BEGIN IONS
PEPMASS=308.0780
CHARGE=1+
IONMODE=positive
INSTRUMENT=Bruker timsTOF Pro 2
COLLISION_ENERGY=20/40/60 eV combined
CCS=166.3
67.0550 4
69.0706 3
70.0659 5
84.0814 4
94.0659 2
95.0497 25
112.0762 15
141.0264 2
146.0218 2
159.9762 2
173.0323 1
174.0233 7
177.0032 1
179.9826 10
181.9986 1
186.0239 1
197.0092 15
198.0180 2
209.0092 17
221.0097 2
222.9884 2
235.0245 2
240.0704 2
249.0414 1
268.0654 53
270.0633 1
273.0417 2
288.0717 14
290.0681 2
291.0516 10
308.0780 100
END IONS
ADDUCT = [M+H]+
FORMULA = C12H13ClF3N3O
SMILES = FC(F)(F)c1cnc(NCC2CCCC(=O)N2)c(Cl)c1
